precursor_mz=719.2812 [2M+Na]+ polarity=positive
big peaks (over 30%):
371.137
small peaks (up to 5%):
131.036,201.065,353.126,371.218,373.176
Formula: C21H20N2O3
Rdbe: 13
Smiles: c1cccn(CC(=O)NCCOc2ccccc2-c2ccccc2)c1=O
Instrument: Bruker timsTOF Pro 2
Collision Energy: 60 eV
